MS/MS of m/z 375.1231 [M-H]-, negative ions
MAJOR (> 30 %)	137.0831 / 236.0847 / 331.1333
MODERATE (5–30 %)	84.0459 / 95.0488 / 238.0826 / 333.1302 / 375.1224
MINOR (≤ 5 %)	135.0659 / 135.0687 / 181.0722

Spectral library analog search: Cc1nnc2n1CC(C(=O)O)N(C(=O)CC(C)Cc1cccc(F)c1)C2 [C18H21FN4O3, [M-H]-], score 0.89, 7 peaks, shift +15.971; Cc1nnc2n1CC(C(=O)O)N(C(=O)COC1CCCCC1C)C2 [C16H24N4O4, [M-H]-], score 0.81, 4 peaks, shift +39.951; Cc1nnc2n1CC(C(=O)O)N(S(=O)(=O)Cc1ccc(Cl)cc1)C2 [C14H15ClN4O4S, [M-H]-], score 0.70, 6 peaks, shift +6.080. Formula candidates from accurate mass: C18H21ClN4O3 (+0.4 ppm), C18H20F4O4 (+1.6 ppm), C14H22F2N6S2 (-3.1 ppm), C12H25FN2O8S (-3.2 ppm), C15H20F3N4O2P (+7.4 ppm); 125 CHNOPSFCl formulas within 10 ppm. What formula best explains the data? C18H21ClN4O3. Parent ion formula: C18H20ClN4O3-. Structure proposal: Cc1nnc2n1CC(C(=O)O)N(C(=O)CC(C)Cc1ccc(Cl)cc1)C2. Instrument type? Bruker timsTOF Pro 2. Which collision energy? stepped 20/40/60 eV. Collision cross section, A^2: 191.7.
